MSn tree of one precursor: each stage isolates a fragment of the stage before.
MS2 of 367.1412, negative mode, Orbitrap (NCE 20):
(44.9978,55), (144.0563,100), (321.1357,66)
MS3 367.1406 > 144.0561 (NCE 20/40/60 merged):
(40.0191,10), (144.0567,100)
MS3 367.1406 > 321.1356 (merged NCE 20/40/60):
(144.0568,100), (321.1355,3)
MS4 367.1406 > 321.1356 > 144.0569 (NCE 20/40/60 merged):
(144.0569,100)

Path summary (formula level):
C19H19N4O4- -(C11H13NO4)-> C8H6N3-
C19H19N4O4- -(CH2O2)-> C18H17N4O2- -(C10H11NO2)-> C8H6N3-
adduct: [M+HCOO]-
formula: C18H18N4O2
smiles: COc1ccc(C(=O)NCCn2ccnc2-c2cccnc2)cc1
